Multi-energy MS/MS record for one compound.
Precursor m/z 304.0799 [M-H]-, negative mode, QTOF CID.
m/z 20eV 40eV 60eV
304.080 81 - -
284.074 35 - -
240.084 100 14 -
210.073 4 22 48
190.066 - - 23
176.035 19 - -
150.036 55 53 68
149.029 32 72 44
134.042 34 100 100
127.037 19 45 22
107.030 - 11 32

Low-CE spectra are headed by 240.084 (C15H11FNO-); high-CE spectra are headed by 134.042 (C8H5FN-).
Exercise: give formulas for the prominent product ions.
284.074 C16H11FNO3-, 240.084 C15H11FNO-, 176.035 C9H6NO3-, 150.036 C8H5FNO-, 149.029 C8H4FNO-, 134.042 C8H5FN-, 127.037 C7H5F2-, 107.030 C7H4F-
Composition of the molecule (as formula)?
C16H13F2NO3
Give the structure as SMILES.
O=C(Cc1ccc(F)cc1F)NCc1cccc(C(=O)O)c1
